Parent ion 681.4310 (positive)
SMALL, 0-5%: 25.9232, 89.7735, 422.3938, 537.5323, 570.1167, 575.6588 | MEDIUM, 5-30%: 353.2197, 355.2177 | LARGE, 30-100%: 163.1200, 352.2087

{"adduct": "[2M+Na]+", "formula": "C18H27N5O", "groups": "tertiary amine, urea, piperidine, pyrrolidine, pyrimidine", "smiles": "CN1CCC2CCN(C(=O)NCCc3cnc(C4CC4)nc3)C2C1", "name": "N-[2-(2-cyclopropylpyrimidin-5-yl)ethyl]-6-methyl-octahydro-1H-pyrrolo[2,3-c]pyridine-1-carboxamide", "instrument": "Bruker timsTOF Pro 2", "collision_energy": "40 eV", "ccs": "245.8"}
